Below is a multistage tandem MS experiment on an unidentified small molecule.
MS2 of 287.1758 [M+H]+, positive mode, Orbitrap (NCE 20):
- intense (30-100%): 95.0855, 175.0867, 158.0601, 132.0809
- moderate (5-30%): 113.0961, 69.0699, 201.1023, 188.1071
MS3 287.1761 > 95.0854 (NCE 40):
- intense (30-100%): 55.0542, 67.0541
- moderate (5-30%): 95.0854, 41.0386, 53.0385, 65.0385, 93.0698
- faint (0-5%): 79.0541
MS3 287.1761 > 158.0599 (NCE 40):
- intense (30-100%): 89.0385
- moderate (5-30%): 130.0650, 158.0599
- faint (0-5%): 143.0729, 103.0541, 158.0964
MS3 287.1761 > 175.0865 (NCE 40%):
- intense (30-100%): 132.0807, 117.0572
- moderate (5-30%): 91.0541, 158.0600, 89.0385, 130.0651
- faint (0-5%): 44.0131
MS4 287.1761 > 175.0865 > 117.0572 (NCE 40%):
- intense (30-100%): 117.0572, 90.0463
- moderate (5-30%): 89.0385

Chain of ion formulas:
C17H23N2O2+ -(C10H12N2O2)-> C7H11+
C17H23N2O2+ -(C7H15NO)-> C10H8NO+
C17H23N2O2+ -(C7H12O)-> C10H11N2O+ -(C2H4NO)-> C8H7N+
{"formula": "C17H22N2O2", "smiles": "Cn1c(C(=O)NC2CCOC(C)(C)C2)cc2ccccc21"}
